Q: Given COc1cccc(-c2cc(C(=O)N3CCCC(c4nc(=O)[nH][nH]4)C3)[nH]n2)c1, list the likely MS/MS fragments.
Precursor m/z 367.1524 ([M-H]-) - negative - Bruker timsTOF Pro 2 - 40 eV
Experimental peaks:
118.029:6,
130.054:2,
138.067:10,
143.025:4,
150.066:14,
158.048:19,
167.094:100,
173.072:57,
198.067:5,
216.078:32,
228.079:9,
296.139:8,
311.150:4,
324.121:2,
339.146:5
